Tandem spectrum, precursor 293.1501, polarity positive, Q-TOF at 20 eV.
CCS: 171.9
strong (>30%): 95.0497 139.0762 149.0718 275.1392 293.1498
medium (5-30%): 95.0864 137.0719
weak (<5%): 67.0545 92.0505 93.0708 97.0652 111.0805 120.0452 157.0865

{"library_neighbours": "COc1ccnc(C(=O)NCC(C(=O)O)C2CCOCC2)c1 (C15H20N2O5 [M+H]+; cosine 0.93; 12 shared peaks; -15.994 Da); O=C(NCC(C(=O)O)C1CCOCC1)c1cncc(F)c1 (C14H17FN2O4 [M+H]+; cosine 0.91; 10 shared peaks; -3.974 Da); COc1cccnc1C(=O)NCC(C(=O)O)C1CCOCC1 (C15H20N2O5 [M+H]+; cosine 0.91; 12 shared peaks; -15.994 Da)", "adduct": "[M+H]+", "candidate_formulas": "C8H20N8O2S (-0.6 ppm), C15H20N2O4 (+1.8 ppm), C13H22F2N2OS (+2.5 ppm), C13H25FN2S2 (-5.1 ppm), C9H21N6O3P (+5.3 ppm); 23 CHNOPSFCl formulas within 10 ppm", "formula": "C15H20N2O4", "name": "3-[(6-methylpyridin-2-yl)formamido]-2-(oxan-4-yl)propanoic acid", "smiles": "c1cc(C)nc(C(=O)NCC(C(=O)O)C2CCOCC2)c1"}
